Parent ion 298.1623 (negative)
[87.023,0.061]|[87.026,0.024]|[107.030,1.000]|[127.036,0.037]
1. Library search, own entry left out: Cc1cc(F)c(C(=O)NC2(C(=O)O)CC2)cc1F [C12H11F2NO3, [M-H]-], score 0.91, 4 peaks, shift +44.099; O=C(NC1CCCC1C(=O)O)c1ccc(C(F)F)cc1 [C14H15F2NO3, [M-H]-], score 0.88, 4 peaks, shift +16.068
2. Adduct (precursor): [M-H]-
3. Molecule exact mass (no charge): 299.1697
4. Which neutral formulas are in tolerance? C16H23F2NO2 (-0.4 ppm), C9H23F2N7S (-2.7 ppm), C11H26FN3O3S (+5.6 ppm), C16H26FNOS (-7.8 ppm); 18 CHNOPSFCl formulas within 10 ppm
5. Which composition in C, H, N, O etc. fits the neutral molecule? C16H23F2NO2
6. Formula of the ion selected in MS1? C16H22F2NO2-
7. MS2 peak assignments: 127.036 C7H5F2-, 107.030 C7H4F-, 87.023 C7H3-
8. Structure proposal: CCC(CC)(CCO)CNC(=O)c1cc(C)c(F)cc1F
9. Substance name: N-(2,2-diethyl-4-hydroxybutyl)-2,4-difluoro-5-methylbenzamide
10. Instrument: Bruker timsTOF Pro 2
11. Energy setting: 60 eV
12. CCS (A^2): 172.5
